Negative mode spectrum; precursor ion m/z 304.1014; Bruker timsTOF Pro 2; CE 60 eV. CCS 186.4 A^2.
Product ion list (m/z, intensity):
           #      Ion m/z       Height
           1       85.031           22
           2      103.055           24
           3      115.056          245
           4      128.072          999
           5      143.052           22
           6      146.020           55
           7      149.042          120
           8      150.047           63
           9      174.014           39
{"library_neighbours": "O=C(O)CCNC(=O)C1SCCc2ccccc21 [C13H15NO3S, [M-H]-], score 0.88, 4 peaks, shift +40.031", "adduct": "[M-H]-", "formula": "C16H19NO3S", "groups": "carboxylic acid, amide, thioether, benzene ring, pyrrolidine", "smiles": "CC1(C(=O)O)CCN(C(=O)C2SCCc3ccccc32)C1"}
